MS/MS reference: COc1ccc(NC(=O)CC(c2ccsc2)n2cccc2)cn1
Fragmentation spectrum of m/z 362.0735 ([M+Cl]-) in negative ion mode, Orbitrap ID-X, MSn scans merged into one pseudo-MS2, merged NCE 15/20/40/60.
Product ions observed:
Strong (30-100%): 66.0347 / 108.0328 / 135.0199 / 326.0967
Medium (5-30%): 176.0538 / 244.0308 / 259.0544 / 362.0737
